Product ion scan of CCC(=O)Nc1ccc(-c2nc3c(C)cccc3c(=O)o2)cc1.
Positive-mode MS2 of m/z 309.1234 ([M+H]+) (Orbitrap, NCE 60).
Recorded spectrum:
strong (>30%): 120.044
medium (5-30%): 160.039 104.049 121.028 176.071
weak (<5%): 92.049
